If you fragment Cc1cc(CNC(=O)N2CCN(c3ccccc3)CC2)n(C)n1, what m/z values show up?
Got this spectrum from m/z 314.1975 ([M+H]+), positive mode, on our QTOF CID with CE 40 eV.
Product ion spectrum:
Big peaks, over 30%: [109.077 [C6H9N2+], 120.081 [C8H10N+], 152.082 [C7H10N3O+], 163.124 [C10H15N2+]]
Mid-size peaks, 5 to 30%: [97.077 [C5H9N2+], 118.066 [C8H8N+], 146.097 [C10H12N+], 161.108 [C10H13N2+], 189.103 [C11H13N2O+]]
Small peaks, up to 5%: [95.061 [C5H7N2+]]
